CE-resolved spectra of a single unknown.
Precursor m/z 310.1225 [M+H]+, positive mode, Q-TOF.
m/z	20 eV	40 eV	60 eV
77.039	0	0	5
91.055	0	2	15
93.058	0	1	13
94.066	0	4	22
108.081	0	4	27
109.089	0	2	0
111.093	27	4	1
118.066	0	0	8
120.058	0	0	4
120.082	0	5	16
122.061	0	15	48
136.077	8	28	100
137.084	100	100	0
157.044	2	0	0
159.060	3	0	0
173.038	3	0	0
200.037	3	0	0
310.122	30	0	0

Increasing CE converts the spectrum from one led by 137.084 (C8H11NO+) to one led by 136.077 (C8H10NO+).
Main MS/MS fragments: 137.084 C8H11NO+, 136.077 C8H10NO+, 122.061 C7H8NO+, 120.082 C8H10N+, 111.093 C6H11N2+, 108.081 C7H10N+, 94.066 C6H8N+, 93.058 C6H7N+. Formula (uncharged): C14H19N3O3S. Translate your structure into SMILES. CCn1cc(S(=O)(=O)Nc2ccc(C)c(O)c2C)nc1C.
